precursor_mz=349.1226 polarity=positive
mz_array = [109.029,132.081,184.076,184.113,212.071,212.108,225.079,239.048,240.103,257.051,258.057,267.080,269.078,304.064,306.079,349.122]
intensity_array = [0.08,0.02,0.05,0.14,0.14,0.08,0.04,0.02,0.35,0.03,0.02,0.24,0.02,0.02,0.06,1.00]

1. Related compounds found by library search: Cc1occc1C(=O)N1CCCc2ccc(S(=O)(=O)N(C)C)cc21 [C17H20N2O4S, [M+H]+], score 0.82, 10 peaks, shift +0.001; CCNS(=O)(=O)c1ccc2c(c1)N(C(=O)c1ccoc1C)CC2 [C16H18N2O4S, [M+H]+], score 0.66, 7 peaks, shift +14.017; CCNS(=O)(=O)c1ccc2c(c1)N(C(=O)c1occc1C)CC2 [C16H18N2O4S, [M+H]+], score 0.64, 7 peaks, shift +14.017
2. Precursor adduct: [M+H]+
3. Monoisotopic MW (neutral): 348.1144
4. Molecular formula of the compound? C17H20N2O4S
5. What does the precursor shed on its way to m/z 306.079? C2H5N
6. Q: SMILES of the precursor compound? Cc1ccoc1C(=O)N1CCCc2ccc(S(=O)(=O)N(C)C)cc21
7. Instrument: Bruker timsTOF Pro 2
8. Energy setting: 20 eV
9. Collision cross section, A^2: 176.6
